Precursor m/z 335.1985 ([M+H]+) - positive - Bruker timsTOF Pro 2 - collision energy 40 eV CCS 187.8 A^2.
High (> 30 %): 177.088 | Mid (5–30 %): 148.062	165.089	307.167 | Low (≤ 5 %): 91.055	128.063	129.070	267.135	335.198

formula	C19H22N6
smiles	Cn1ncc2c(N)nc(N3CC(c4ccccc4)C4(CCC4)C3)nc21
name	1-methyl-6-{8-phenyl-6-azaspiro[3.4]octan-6-yl}-1H-pyrazolo[3,4-d]pyrimidin-4-amine
